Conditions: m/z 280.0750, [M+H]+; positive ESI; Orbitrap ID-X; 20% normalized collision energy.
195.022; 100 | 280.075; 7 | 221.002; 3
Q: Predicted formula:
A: C12H13N3O3S
Q: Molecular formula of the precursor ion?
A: C12H14N3O3S+
Q: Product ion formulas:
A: 221.002 C9H5N2O3S+; 195.022 C8H7N2O2S+
Q: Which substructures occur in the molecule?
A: urea; benzene ring; thiazole
Q: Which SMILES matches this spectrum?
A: CC(C)NC(=O)Nc1nc2cc3c(cc2s1)OCO3
